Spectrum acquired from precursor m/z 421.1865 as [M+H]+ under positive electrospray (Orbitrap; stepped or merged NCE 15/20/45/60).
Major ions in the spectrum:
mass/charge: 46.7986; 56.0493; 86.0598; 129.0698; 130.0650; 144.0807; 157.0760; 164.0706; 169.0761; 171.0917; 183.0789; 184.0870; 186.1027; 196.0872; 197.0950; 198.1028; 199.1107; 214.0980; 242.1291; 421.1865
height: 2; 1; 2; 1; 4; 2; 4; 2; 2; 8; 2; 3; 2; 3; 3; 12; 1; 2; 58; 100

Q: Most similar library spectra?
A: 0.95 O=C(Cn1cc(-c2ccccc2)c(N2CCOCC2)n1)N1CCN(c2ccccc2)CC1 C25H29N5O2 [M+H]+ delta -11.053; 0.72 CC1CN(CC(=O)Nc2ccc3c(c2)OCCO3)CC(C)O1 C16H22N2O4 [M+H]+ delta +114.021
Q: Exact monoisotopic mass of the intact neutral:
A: 420.1798
Q: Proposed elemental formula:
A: C23H24N4O4
Q: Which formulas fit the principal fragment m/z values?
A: 242.1291 C14H16N3O+, 198.1028 C12H12N3+, 157.0760 C10H9N2+, 130.0650 C9H8N+
Q: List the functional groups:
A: amide; benzene ring; morpholine; pyrazole
Q: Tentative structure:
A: c1ccccc1-c1cn(CC(=O)Nc2ccc3c(c2)OCCO3)nc1N1CCOCC1
